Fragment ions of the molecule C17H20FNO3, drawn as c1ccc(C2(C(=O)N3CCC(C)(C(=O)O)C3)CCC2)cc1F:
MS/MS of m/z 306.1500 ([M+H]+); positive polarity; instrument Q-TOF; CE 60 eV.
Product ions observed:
{"peak_list": [[83.030,6],[101.039,34],[109.045,100],[115.055,6],[121.045,47],[128.062,5],[129.070,6],[133.046,10],[134.053,16],[135.060,7],[147.061,5],[149.077,9]]}
CCS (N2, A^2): 166.7
